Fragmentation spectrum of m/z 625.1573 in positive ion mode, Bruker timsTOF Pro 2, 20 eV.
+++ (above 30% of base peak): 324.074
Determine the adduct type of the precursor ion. [2M+Na]+
Best-fit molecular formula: C13H11F4N3O
